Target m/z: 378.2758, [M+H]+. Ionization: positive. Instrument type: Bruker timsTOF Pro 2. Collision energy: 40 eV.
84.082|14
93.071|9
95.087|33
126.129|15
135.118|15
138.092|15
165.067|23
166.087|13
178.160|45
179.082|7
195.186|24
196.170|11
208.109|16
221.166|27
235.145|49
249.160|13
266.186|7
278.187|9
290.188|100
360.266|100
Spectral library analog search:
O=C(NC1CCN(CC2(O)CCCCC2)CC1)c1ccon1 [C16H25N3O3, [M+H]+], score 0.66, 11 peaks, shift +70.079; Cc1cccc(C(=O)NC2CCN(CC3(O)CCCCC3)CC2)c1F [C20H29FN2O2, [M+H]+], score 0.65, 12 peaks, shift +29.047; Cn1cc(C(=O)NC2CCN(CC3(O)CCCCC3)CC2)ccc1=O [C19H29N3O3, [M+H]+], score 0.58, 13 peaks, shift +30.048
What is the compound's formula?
C21H35N3O3
Can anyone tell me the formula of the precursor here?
C21H36N3O3+
Losses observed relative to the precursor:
H2O (water) to 360.266
In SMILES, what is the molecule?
CCC(CC)c1cc(C(=O)NC2CCN(CC3(O)CCCCC3)CC2)on1
